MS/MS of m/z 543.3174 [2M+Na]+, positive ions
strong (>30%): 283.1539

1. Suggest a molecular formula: C14H20N4O
2. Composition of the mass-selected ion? C28H40N8NaO2+
3. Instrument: Bruker timsTOF Pro 2
4. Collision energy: 40 eV
5. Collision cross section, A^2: 240.4
